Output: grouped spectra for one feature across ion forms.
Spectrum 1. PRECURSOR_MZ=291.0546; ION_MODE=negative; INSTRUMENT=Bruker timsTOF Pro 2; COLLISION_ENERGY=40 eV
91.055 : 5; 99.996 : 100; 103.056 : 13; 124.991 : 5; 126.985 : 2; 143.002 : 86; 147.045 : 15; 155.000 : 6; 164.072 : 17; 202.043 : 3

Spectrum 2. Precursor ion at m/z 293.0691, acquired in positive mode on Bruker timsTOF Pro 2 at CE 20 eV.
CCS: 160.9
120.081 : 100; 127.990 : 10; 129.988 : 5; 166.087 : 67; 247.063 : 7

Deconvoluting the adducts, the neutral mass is 292.0619 from 291.0546 as [M-H]-, 292.0618 from 293.0691 as [M+H]+.
Neutral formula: C14H13ClN2O3
Assign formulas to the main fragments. from the [M-H]- precursor, 164.072 C9H10NO2-, 147.045 C9H7O2-, 143.002 C5H4ClN2O-, 103.056 C8H7-, 99.996 C4H3ClN-
Q: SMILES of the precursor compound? [nH]1cc(Cl)cc1C(=O)NC(Cc1ccccc1)C(=O)O
